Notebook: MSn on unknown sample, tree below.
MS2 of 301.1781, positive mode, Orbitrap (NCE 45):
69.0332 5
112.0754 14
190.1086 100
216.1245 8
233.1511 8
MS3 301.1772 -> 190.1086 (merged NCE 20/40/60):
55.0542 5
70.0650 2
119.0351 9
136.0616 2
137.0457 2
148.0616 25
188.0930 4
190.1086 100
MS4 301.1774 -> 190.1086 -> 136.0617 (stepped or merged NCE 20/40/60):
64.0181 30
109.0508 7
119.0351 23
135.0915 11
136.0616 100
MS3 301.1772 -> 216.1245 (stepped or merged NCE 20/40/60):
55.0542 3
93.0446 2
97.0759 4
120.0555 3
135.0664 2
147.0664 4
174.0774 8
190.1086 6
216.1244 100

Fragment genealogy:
C15H21N6O+ -(C6H9NO)-> C9H12N5+ -(C4H6)-> C5H6N5+
C15H21N6O+ -(C4H7NO)-> C11H14N5+
Adduct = [M+H]+
Formula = C15H20N6O
Smiles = O=C(NCCn1ncc2c(N3CCCC3)ncnc21)C1CC1
